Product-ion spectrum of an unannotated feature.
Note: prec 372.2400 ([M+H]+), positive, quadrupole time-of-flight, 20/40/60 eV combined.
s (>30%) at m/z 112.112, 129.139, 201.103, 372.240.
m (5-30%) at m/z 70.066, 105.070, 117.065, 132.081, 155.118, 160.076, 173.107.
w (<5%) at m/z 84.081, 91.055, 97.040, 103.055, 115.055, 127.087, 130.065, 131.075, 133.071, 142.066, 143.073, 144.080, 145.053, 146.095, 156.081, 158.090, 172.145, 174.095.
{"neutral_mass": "371.2321", "precursor_ion": "C20H30N5O2+", "formula": "C20H29N5O2", "groups": "tertiary amine, urea, benzene ring, pyrrolidine, imidazole", "smiles": "C1(NC(=O)NC(C)c2ccc(-n3c(C)c[nH]c3=O)cc2)CCN(CCC)C1"}
